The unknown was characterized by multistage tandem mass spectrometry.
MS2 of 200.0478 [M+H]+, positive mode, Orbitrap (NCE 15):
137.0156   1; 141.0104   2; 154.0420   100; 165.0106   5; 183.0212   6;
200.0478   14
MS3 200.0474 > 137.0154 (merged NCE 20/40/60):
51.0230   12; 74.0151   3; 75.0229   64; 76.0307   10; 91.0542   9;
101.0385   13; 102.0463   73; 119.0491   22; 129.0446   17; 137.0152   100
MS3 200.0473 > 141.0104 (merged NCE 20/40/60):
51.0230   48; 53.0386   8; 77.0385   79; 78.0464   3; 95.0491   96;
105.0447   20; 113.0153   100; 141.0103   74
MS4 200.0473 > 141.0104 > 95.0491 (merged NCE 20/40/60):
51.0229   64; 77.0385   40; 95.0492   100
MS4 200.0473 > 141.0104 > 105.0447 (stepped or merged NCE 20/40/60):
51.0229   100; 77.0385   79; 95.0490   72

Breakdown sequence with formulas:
C9H11ClNO2+ -(CH5NO2)-> C8H6Cl+
C9H11ClNO2+ -(C2H5NO)-> C7H6ClO+
Formula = C9H10ClNO2
Name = Fenclonine
Smiles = Clc1ccc(CC(N)C(=O)O)cc1
